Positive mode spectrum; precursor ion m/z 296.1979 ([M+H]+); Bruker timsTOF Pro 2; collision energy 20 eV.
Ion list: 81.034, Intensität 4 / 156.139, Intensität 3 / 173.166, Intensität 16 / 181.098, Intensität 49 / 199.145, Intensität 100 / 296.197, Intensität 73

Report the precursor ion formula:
C15H26N3O3+
Which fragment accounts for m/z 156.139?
C9H18NO+
What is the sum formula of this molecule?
C15H25N3O3
Calculate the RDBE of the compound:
5
SMILES:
CC1CN(CCCNC(=O)NCc2ccco2)CC(C)O1
